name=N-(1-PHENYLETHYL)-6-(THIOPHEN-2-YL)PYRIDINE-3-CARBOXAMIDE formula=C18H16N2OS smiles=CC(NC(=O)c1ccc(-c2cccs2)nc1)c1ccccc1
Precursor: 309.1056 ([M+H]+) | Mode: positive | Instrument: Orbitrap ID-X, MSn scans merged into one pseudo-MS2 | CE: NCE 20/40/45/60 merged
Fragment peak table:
```text
205.0430 <100> [C10H9N2OS+]
309.1056 <55> [C18H17N2OS+]
178.0321 <17>
162.0371 <14> [C9H8NS+]
96.0443 <14>
78.0338 <11> [C5H4N+]
52.0182 <8> [C3H2N+]
190.0321 <7> [C10H8NOS+]
109.0106 <6>
160.0215 <6> [C9H6NS+]
130.0650 <5> [C9H8N+]
117.0572 <3> [C8H7N+]
44.0131 <3> [CH2NO+]
118.0650 <2> [C8H8N+]
```
